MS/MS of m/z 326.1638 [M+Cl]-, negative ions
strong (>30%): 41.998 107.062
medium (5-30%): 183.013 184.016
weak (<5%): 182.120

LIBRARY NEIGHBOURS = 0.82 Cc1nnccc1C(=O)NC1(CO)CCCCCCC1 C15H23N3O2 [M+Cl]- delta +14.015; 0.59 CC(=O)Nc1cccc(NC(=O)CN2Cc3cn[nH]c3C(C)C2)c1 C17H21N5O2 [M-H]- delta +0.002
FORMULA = C16H25N3O2
FRAGMENTS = 107.062 C6H7N2-; 41.998 CNO-
RDBE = 6
SMILES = Cc1cnccc1NC(=O)NC(C)(CO)C1CCCCC1
INSTRUMENT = Orbitrap ID-X
COLLISION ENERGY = NCE 60
